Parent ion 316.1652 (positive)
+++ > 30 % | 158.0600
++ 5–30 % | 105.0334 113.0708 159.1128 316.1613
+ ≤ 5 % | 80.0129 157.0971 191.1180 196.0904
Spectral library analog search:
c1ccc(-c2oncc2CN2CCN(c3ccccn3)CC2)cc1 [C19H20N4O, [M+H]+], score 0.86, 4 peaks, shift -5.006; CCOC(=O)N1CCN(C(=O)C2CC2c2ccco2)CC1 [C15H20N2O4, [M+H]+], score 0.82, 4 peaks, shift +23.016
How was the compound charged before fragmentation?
[M+H]+
Molecular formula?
C17H21N3O3
How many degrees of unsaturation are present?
9
Name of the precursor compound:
ETHYL 4-[(5-PHENYL-1,2-OXAZOL-4-YL)METHYL]PIPERAZINE-1-CARBOXYLATE
Structure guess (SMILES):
c1ccccc1-c1oncc1CN1CCN(C(=O)OCC)CC1
Instrument:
Orbitrap ID-X
CE:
NCE 20%
